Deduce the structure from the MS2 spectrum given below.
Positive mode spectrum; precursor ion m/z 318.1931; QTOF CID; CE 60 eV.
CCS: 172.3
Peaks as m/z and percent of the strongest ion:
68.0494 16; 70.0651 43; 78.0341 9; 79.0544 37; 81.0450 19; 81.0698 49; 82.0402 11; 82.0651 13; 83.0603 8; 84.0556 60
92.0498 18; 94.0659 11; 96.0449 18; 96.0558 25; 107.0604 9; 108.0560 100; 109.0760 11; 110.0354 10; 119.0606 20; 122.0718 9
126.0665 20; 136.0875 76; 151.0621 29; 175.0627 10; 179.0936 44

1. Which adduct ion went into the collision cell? [M+H]+
2. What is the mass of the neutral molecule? 317.1852
3. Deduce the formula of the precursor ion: C16H24N5O2+
4. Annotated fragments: 179.0936 C8H11N4O+; 136.0875 C7H10N3+; 108.0560 C5H6N3+; 96.0558 C4H6N3+; 84.0556 C3H6N3+; 81.0698 C6H9+; 79.0544 C6H7+; 70.0651 C4H8N+
5. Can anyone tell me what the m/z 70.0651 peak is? C4H8N+
6. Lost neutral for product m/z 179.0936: C8H13NO
7. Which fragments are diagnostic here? 70.0651 = pyrrolinium (proline/pyrrolidine immonium)
8. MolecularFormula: C16H23N5O2
9. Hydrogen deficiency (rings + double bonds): 8
10. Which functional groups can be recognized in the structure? amide, urea, pyrrolidine, pyrazole
11. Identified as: N-(cyclohex-2-en-1-yl)-3-(3-acetamido-1H-pyrazol-1-yl)pyrrolidine-1-carboxamide
12. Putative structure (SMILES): CC(=O)Nc1ccn(C2CCN(C(=O)NC3C=CCCC3)C2)n1
